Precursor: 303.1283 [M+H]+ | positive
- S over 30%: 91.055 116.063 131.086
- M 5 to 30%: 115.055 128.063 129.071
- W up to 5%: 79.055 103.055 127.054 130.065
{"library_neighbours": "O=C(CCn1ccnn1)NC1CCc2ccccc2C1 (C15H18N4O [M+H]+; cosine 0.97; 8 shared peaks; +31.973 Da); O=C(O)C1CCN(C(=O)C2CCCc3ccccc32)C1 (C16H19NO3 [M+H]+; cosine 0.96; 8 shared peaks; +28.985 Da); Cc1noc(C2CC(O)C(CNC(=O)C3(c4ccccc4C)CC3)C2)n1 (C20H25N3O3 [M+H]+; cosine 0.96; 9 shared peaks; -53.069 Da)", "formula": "C15H18N4OS", "diagnostic_ions": "91.055 = benzyl/tropylium", "groups": "urea; benzene ring", "smiles": "c12ccccc1CC(C)N(C(=O)NC(C)c1csnn1)C2", "instrument": "Bruker timsTOF Pro 2", "collision_energy": "60 eV", "ccs": "170.8"}
